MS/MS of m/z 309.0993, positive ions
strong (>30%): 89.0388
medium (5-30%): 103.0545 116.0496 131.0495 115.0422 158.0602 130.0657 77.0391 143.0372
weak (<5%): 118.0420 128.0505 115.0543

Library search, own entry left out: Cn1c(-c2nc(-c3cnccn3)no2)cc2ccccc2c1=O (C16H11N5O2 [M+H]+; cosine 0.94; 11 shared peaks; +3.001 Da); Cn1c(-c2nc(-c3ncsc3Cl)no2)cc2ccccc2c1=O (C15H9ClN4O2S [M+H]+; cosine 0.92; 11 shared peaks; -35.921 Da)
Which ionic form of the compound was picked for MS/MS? [M+H]+
Formulas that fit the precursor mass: C9H18ClN6O2P (+0.9 ppm), C8H14ClFN8O2 (+2.6 ppm), C16H12N4O3 (+3.5 ppm), C10H20ClF3N2OS (-5.4 ppm); 55 CHNOPSFCl formulas within 10 ppm
Neutral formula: C16H12N4O3
Output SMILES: Cc1ocnc1-c1noc(-c2cc3ccccc3c(=O)n2C)n1
Which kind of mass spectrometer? Bruker timsTOF Pro 2
Collision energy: 60 eV
CCS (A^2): 171.9
